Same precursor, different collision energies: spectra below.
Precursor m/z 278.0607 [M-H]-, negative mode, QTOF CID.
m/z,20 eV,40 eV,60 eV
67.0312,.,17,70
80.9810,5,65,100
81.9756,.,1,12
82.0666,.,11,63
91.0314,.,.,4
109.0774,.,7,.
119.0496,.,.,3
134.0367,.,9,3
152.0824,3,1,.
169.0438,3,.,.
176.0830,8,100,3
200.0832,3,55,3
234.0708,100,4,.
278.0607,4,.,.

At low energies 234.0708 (C11H12N3OS-) dominates the spectrum; 80.9810 (C4HS-) does so at high energies.
Fragments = 234.0708 C11H12N3OS-, 80.9810 C4HS-, 67.0312 C3H3N2-
Formula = C12H13N3O3S
Smiles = N(C(=O)c1ccnn1CCC)c1cc(C(=O)O)cs1
